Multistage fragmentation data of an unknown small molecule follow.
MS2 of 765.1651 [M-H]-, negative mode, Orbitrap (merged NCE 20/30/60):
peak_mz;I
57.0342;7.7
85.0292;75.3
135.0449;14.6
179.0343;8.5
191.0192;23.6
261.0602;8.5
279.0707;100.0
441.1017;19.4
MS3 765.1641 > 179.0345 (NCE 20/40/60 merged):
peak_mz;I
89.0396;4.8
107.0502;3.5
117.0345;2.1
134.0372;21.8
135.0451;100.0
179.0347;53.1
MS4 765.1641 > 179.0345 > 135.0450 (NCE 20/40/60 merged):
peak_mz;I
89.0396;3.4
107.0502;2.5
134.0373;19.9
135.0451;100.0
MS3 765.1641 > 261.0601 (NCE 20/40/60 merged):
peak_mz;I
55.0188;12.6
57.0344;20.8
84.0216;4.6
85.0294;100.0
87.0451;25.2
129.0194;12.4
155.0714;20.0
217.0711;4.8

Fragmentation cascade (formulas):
C37H33O18- -(C28H26O14)-> C9H7O4- -(CO2)-> C8H7O2-
Formula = C37H34O18
Smiles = CC(C)C(=O)OC(C(=O)O)C(OC(=O)C=Cc1ccc(O)c(O)c1)C(OC(=O)C=Cc1ccc(O)c(O)c1)C(OC(=O)C=Cc1ccc(O)c(O)c1)C(=O)O
